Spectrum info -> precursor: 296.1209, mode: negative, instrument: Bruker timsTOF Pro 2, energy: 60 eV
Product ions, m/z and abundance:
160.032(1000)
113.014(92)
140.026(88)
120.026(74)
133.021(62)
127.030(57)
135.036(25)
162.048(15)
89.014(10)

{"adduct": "[M-H]-", "neutral_mass": "297.1277", "formula": "C17H16FN3O", "groups": "methoxy; aniline nitrogen; benzene ring; pyrimidine; aryl fluoride", "smiles": "n1cnc2ccc(F)cc2c1NCc1cccc(COC)c1"}
